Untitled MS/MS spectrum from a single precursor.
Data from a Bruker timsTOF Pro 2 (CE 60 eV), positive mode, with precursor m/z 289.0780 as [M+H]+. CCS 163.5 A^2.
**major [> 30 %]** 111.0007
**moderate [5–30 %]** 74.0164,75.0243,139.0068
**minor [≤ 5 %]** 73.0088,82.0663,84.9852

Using [M+H]+, the arithmetic 289.0780 - 1.0073 gives 288.0707 Da for M.
Taking C12H17ClN2O2S from the 53 candidates at 10 ppm (+2.8 ppm error, RDBE 5).
So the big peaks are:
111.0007 C4H3N2S+, loss of C8H15ClO2
75.0243 C6H3+, loss of C6H15ClN2O2S
74.0164 C6H2+, loss of C6H16ClN2O2S
Pretty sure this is CNC1CCCN(S(=O)(=O)c2ccc(Cl)cc2)C1 - formula checks out as C12H17ClN2O2S.
Stereochemistry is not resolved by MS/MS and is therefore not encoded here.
